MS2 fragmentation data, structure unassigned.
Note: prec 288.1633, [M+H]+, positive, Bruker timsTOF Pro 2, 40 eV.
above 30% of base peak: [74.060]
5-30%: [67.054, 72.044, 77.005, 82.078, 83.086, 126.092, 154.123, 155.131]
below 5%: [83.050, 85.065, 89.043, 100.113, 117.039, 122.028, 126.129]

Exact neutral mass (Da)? 287.1555. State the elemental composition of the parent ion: C14H26NO3S+. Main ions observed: 155.131 C9H17NO+, 126.092 C7H12NO+, 83.086 C6H11+, 74.060 C3H8NO+, 67.054 C5H7+. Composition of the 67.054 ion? C5H7+. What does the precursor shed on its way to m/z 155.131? C5H9O2S. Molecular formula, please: C14H25NO3S. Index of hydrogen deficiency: 3. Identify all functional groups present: amide. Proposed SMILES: CC1OCCC1S(=O)C(C)C(=O)NC1CCCCC1.
